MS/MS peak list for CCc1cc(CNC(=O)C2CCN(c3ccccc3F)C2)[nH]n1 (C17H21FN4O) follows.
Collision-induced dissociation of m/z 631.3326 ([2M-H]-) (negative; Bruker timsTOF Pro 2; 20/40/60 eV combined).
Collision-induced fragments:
S (over 30%): 315.163 | W (up to 5%): 110.041
